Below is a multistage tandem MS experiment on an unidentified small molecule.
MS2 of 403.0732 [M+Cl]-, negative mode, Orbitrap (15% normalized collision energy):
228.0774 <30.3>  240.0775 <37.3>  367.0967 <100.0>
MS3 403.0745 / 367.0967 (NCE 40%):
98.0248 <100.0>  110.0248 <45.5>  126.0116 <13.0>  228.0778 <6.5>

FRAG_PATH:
C19H17Cl2N4O2-, minus ClH gives C19H16ClN4O2-
{"formula": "C19H17ClN4O2", "smiles": "O=C(NCc1nc2ccccc2[nH]1)C1CC(=O)N(c2ccc(Cl)cc2)C1"}
